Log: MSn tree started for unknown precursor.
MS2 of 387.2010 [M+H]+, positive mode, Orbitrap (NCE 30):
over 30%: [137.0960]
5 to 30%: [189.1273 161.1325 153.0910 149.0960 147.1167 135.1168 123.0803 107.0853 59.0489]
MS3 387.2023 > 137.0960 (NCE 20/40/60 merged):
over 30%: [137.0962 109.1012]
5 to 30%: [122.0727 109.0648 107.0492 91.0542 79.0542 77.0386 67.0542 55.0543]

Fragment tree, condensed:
C19H31O8+ -(C10H18O7)-> C9H13O+
Based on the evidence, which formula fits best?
C19H30O8
Predicted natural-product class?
Terpenoids; Apocarotenoids; Megastigmanes
Elucidated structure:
C(=CC1C(C)=CC(=O)CC1(C)C)C(CO)OC1OC(CO)C(O)C(O)C1O
